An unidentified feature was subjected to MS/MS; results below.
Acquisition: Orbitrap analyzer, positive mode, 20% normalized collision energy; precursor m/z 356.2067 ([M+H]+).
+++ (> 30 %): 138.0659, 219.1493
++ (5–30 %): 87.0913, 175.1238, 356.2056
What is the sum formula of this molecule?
C19H25N5O2
Compound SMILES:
Cc1ccc(CC(=O)N2CCN(C(=O)Nc3cc(C)nn3C)CC2)cc1
